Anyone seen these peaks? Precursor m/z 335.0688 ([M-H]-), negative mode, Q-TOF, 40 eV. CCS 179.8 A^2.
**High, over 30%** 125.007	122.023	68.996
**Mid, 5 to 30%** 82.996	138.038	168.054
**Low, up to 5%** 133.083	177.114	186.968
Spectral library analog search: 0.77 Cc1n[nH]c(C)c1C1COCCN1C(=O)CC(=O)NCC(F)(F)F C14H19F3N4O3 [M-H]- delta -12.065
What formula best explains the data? C13H15F3N2O3S
Top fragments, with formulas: 138.038 C7H8NS-; 125.007 C6H5OS-; 122.023 C4H3F3N-; 82.996 C4H3S-; 68.996 CF3-
What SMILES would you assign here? O=C(CC(=O)N1CCOC(c2cccs2)C1)NCC(F)(F)F
